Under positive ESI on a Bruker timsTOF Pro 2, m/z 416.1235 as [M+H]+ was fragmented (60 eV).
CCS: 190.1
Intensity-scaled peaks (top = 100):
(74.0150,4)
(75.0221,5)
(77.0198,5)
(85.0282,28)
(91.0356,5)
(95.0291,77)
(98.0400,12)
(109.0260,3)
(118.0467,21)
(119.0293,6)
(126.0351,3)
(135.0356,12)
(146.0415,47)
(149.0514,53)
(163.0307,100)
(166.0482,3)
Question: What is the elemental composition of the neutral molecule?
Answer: C18H17F4N3O4
Question: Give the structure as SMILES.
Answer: O=C(N1CCC(c2nc(-c3cccc(F)c3)no2)(C(F)(F)F)C1)C1(CO)COC1
Question: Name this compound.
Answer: (3-{3-[3-(3-fluorophenyl)-1,2,4-oxadiazol-5-yl]-3-(trifluoromethyl)pyrrolidine-1-carbonyl}oxetan-3-yl)methanol
